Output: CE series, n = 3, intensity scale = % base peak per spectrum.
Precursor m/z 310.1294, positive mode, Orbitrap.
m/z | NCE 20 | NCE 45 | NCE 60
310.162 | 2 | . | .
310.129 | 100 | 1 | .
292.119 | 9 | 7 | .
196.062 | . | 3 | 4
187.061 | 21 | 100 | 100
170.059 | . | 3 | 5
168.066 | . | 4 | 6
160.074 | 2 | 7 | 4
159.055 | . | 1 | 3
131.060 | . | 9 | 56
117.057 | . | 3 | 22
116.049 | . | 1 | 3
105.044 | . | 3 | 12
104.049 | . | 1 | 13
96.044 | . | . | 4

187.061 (C9H7N4O+) becomes the base peak at high energy, while 310.129 (C16H16N5O2+) holds that role at low energy.
Q: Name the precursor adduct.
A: [M+H]+
Q: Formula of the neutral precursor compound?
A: C16H15N5O2
Q: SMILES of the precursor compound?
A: O=C(Nc1cn[nH]c1-c1ccccn1)c1noc2c1CCCC2
